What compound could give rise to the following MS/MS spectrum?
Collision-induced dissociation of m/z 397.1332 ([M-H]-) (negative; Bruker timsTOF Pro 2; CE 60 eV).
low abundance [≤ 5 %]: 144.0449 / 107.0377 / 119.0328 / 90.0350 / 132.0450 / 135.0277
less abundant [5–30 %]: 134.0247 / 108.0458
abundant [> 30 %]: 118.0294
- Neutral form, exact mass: 398.1397
- Ion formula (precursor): C22H22ClN2O3-
- Which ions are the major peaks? 144.0449 C9H6NO-, 134.0247 C7H4NO2-, 118.0294 C7H4NO-, 108.0458 C6H6NO-
- What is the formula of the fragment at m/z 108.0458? C6H6NO-
- If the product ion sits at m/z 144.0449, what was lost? C13H16ClNO2
- So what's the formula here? C22H23ClN2O3
- Rings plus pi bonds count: 12
- What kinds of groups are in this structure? amide; lactam; benzene ring; piperidine; aryl chloride
- SMILES: CC1(c2cccc(Cl)c2)CCN(C(=O)CC2Oc3ccccc3NC2=O)CC1
